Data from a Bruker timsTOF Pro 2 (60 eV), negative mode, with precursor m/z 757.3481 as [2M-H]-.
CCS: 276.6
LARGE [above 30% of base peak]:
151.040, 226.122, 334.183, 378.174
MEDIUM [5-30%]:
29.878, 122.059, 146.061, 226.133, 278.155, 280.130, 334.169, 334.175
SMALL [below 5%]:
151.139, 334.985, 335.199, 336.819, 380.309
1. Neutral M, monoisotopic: 379.1784
2. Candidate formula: C23H25NO4
3. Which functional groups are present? carboxylic acid, amide, benzene ring
4. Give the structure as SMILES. O=C(Nc1cccc(COCCc2ccccc2)c1)C1CC2(C1)CC2C(=O)O
5. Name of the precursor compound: 5-({3-[(2-phenylethoxy)methyl]phenyl}carbamoyl)spiro[2.3]hexane-1-carboxylic acid
